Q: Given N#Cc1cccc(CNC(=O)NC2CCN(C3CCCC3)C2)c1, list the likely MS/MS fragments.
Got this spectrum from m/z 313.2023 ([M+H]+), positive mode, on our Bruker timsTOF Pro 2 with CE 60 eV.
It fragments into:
BIG PEAKS | 70.0656 / 116.0500
MID-SIZE PEAKS | 68.0499 / 69.0703 / 85.0400 / 87.0920 / 89.0389 / 113.0712
Ion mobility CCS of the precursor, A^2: 176.9
